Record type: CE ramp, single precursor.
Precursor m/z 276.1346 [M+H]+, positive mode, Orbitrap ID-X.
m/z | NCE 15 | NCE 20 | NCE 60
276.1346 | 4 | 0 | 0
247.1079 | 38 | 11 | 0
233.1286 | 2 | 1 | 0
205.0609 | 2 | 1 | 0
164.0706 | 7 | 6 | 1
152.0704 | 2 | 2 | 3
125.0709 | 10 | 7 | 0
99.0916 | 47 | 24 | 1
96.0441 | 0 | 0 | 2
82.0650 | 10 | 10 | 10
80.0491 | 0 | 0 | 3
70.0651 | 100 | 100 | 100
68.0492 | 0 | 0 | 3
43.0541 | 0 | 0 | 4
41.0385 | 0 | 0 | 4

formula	C14H17N3O3
smiles	O=C(Nc1cccc2c1OCCO2)NC1C2CNCC21
